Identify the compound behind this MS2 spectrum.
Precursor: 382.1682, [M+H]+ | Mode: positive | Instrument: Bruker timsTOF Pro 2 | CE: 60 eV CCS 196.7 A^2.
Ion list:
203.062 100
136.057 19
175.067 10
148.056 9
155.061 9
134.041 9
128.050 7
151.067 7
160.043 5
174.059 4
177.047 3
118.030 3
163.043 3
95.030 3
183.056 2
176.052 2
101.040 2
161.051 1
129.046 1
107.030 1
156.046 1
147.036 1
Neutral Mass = 381.1601
Precursor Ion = C20H21FN5O2+
Fragments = 203.062 C11H8FN2O+; 175.067 C10H8FN2+; 174.059 C10H7FN2+; 160.043 C9H5FN2+; 155.061 C10H7N2+
Formula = C20H20FN5O2
Rdbe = 13
Groups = amide, benzene ring, piperidine, pyrazole, aryl fluoride
Name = 2-({1-[1-(2-fluorophenyl)-5-methyl-1H-pyrazole-4-carbonyl]piperidin-4-yl}oxy)pyrazine
Smiles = Cc1c(C(=O)N2CCC(Oc3cnccn3)CC2)cnn1-c1ccccc1F
